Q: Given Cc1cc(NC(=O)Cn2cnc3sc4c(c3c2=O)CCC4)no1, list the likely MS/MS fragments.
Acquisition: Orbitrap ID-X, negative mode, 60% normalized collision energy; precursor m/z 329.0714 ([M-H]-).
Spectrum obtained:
above 30% of base peak: [191.0286 [C9H7N2OS-]]
5-30%: [97.0115 / 97.0405 [C4H5N2O-] / 146.0070 / 171.0564 / 189.0130 [C9H5N2OS-]]
below 5%: [41.9981 [CNO-] / 95.0248 [C4H3N2O-] / 96.0328 [C4H4N2O-] / 148.0226]
